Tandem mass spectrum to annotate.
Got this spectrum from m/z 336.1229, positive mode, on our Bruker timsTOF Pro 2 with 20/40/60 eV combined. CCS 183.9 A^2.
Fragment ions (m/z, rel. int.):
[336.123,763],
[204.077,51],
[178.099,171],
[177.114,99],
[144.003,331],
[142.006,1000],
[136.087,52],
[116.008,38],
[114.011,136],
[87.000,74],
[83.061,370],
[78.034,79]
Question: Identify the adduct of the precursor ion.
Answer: [M+H]+
Question: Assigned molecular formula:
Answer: C15H18ClN5O2
Question: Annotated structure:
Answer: Cn1cc(Cl)cc1C(=O)NC1CCC(=O)NC1c1cncn1C
Question: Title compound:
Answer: 4-chloro-1-methyl-N-[(2R,3R)-2-(1-methyl-1H-imidazol-5-yl)-6-oxopiperidin-3-yl]-1H-pyrrole-2-carboxamide
